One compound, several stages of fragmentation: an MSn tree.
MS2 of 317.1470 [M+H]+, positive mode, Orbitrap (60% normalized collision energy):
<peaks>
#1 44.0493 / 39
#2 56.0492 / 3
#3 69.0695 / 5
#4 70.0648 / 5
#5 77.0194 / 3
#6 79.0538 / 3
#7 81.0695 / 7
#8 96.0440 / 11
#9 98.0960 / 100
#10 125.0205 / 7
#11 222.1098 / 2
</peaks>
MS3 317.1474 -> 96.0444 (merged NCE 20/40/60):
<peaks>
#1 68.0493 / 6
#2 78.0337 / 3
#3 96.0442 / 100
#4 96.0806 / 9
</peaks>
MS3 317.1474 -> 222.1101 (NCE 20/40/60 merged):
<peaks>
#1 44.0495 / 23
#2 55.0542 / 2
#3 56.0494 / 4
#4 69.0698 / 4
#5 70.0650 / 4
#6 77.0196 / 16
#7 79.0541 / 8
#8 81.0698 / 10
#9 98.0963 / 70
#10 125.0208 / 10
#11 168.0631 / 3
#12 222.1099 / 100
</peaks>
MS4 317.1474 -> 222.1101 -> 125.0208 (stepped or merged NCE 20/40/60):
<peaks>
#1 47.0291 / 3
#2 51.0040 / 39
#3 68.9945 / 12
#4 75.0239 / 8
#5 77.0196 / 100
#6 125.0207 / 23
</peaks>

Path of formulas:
C15H20F3N2O2+ -(C10H14F3NO)-> C5H6NO+
C15H20F3N2O2+ -(C5H5NO)-> C10H15F3NO+ -(C6H11N)-> C4H4F3O+
1. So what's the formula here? C15H19F3N2O2
2. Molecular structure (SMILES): O=C(CCC(F)(F)F)N1CCCC(COc2ccncc2)C1
